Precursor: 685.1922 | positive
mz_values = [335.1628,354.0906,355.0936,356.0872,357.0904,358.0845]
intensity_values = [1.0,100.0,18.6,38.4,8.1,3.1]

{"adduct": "[2M+Na]+", "formula": "C15H22ClNO3S", "instrument": "Bruker timsTOF Pro 2", "collision_energy": "stepped 20/40/60 eV", "ccs": "256.8"}
